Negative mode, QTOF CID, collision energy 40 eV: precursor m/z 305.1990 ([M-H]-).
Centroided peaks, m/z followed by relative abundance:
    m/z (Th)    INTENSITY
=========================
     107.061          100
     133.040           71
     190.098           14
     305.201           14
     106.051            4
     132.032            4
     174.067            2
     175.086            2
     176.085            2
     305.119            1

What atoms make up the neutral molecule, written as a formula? C16H26N4O2. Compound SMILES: Cc1cnccc1NC(=O)N(C)CCN1CC(C)OC(C)C1.
